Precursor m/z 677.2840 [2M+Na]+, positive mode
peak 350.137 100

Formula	C19H21NO4
Fragments	350.137 C19H21NNaO4+
Rdbe	10
Instrument	Bruker timsTOF Pro 2
Collision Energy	20 eV
Ccs	252.1
